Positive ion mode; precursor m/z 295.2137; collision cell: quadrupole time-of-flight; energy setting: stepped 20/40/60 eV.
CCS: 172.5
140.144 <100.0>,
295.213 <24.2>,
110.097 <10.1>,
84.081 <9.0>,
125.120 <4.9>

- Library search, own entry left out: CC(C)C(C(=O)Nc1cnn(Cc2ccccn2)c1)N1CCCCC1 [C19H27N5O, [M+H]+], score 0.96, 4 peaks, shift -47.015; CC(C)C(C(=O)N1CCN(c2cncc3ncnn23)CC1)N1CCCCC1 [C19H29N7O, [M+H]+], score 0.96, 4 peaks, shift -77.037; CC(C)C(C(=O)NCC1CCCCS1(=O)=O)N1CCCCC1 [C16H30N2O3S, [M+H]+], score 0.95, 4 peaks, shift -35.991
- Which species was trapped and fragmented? [M+H]+
- Formula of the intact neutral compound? C15H26N4O2
- Major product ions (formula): 140.144 C9H18N+; 125.120 C8H15N+; 110.097 C7H12N+; 84.081 C5H10N+
- Which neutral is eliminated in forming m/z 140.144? C6H9N3O2
- Sum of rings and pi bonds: 5
- Molecular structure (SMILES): Cc1noc(C(C)NC(=O)C(C(C)C)N2CCCCC2)n1
- Common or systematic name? 3-methyl-N-[1-(3-methyl-1,2,4-oxadiazol-5-yl)ethyl]-2-(piperidin-1-yl)butanamide
